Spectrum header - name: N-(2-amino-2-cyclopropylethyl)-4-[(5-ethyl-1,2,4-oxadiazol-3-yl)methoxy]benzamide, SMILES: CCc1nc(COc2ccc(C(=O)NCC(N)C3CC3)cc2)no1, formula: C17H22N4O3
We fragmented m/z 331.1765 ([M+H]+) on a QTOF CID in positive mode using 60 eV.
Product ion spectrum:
77.039	78	C6H5+
81.058	208	C5H7N+
92.026	123
92.050	52	C6H6N+
93.034	93	C6H5O+
102.034	65	C7H4N+
111.056	999	C5H7N2O+
119.061	167
120.021	69
120.045	49	C7H6NO+
121.029	438	C7H5O2+
133.029	122	C8H5O2+
147.056	55	C8H7N2O+
148.040	76	C8H6NO2+
160.040	61	C9H6NO2+
231.078	386	C12H11N2O3+
Ion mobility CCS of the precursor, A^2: 194.0
